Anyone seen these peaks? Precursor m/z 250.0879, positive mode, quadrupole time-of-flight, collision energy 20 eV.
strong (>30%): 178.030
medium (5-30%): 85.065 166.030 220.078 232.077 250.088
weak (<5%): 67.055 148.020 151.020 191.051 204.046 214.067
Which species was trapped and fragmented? [M+H]+. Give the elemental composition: C13H12FNO3. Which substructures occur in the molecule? imide; benzene ring; aryl fluoride. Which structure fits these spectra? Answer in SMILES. O=C1c2ccc(F)cc2C(=O)N1CC1CCOC1.
